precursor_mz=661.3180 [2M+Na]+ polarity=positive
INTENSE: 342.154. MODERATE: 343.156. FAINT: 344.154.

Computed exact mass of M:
319.1644
Which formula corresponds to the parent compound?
C15H21N5O3
Which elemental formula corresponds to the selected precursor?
C30H42N10NaO6+
Instrument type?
Bruker timsTOF Pro 2
Energy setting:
40 eV
CCS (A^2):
247.7
